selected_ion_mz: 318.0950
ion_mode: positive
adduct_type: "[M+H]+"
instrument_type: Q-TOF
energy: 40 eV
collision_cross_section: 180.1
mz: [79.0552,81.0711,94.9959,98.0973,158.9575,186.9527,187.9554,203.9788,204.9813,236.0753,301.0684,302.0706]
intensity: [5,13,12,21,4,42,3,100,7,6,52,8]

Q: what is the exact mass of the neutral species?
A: 317.0868
Q: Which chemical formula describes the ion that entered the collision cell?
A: C12H20N3O3S2+
Q: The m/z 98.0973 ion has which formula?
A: C6H12N+
Q: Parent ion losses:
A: H3N (ammonia) to 301.0684
Q: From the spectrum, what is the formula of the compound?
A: C12H19N3O3S2
Q: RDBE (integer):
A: 5
Q: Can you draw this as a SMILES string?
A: Cc1sc(C(=O)N2CCCCC2CN)cc1S(N)(=O)=O
